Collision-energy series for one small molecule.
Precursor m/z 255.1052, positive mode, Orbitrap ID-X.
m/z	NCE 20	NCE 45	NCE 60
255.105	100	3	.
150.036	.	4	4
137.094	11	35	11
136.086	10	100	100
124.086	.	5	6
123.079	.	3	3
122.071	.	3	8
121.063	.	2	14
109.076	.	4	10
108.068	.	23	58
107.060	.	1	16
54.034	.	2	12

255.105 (C11H13F2N4O+) is most intense at low collision energy but is overtaken by 136.086 (C7H10N3+) at high collision energy.
Precursor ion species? [M+H]+
Which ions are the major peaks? 137.094 C7H11N3+, 136.086 C7H10N3+, 121.063 C6H7N3+, 108.068 C6H8N2+, 107.060 C6H7N2+, 54.034 C3H4N+
Suggest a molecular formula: C11H12F2N4O
Candidate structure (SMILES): CCc1cc(NCc2cc(C(F)F)on2)ncn1
